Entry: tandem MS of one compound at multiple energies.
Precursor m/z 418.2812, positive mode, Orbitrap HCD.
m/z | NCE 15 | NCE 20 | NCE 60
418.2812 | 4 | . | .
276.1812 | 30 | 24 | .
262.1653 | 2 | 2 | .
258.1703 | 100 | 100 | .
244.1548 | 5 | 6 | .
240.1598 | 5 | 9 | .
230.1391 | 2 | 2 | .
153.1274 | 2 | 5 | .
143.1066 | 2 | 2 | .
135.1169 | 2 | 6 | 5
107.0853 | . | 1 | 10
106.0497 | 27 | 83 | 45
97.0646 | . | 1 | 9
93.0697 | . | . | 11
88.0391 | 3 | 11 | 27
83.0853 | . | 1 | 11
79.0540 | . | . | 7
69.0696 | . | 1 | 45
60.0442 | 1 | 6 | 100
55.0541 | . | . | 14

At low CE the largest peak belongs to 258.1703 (C13H24NO4+); by high CE, 60.0442 (C2H6NO+) is largest.
1. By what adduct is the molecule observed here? [M+H]+
2. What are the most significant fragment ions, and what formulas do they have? 276.1812 C13H26NO5+; 258.1703 C13H24NO4+; 107.0853 C8H11+; 106.0497 C3H8NO3+; 93.0697 C7H9+; 88.0391 C3H6NO2+; 83.0853 C6H11+; 69.0696 C5H9+
3. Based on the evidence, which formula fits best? C21H39NO7
4. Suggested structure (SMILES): CC(C)CCCCC(CC(=O)NC(CO)C(=O)O)OC(=O)CC(O)CCC(C)C
